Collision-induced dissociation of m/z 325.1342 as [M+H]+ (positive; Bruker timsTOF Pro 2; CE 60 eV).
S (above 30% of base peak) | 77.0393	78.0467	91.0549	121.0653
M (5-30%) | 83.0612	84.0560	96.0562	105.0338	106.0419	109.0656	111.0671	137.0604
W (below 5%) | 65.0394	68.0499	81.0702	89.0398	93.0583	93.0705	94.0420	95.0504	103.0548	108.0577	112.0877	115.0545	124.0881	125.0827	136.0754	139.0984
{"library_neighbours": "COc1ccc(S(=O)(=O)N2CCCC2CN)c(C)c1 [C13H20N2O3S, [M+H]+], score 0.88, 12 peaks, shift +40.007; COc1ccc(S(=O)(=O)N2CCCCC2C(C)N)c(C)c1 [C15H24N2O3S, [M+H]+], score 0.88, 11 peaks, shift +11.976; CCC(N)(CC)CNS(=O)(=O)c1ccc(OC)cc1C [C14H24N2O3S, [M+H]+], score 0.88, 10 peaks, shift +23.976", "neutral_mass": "324.1256", "formula": "C14H20N4O3S", "fragments": "121.0653 C8H9O+; 111.0671 C4H7N4+; 109.0656 C7H9O+; 105.0338 C7H5O+; 91.0549 C7H7+; 84.0560 C3H6N3+; 78.0467 C6H6+; 77.0393 C6H5+", "rdbe": "7", "smiles": "Cc1cc(OC)ccc1S(=O)(=O)NCc1c(C)nnn1CC", "name": "N-[(1-ethyl-4-methyl-1H-1,2,3-triazol-5-yl)methyl]-4-methoxy-2-methylbenzene-1-sulfonamide"}
